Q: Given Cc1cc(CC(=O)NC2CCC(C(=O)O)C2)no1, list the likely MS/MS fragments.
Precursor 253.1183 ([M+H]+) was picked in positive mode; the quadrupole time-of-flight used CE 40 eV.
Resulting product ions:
strong (>30%): 96.0446 112.0761 124.0399
medium (5-30%): 123.0553
weak (<5%): 69.0705 84.0807 95.0489
